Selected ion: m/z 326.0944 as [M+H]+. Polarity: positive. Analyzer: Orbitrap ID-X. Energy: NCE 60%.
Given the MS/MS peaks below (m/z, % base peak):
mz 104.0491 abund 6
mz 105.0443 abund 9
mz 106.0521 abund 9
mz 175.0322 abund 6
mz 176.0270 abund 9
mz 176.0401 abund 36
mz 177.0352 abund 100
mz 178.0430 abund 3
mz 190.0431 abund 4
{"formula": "C17H15N3O2S", "smiles": "c1(C)ccccc1OCC(=O)Nc1nc(-c2ccncc2)cs1"}
